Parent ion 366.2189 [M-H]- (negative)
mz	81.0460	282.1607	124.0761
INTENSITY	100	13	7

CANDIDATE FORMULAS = C22H29N3O2 (+0.5 ppm), C16H35Cl2N5 (-2.1 ppm), C15H34N3O5P (+7.0 ppm), C17H35FNO4P (-7.1 ppm), C17H27F2N7 (-9.3 ppm); 31 CHNOPSFCl formulas within 10 ppm
FORMULA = C22H29N3O2
FRAGMENTS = 282.1607 C17H20N3O-, 124.0761 C7H10NO-, 81.0460 C4H5N2-
SMILES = O=C(NCC1CCCC1c1ccccc1)c1cc(C)nn1C1CCOCC1
INSTRUMENT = Bruker timsTOF Pro 2
COLLISION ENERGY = 40 eV
CCS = 197.7
